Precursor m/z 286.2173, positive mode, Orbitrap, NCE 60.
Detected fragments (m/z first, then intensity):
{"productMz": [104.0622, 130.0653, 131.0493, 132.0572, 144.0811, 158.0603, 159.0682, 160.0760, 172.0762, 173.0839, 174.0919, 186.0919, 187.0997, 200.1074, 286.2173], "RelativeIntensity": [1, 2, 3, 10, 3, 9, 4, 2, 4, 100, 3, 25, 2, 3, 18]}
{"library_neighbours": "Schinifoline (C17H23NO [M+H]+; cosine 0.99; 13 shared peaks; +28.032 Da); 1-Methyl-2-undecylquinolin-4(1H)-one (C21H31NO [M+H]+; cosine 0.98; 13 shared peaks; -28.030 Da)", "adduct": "[M+H]+", "candidate_formulas": "C16H28FNO2 (-1.3 ppm), C19H27NO (+2.7 ppm), C9H25F2N7O (+4.1 ppm)", "formula": "C19H27NO", "precursor_ion": "C19H28NO+", "fragments": "186.0919 C12H12NO+; 173.0839 C11H11NO+; 172.0762 C11H10NO+; 159.0682 C10H9NO+; 158.0603 C10H8NO+", "class": "Quinolines and derivatives / Quinolones and derivatives", "smiles": "CCCCCCCCCc1cc(=O)c2ccccc2n1C", "name": "1-Methyl-2-nonylquinolin-4(1H)-one", "reported_from": "Tetradium ruticarpum, Ruta graveolens"}
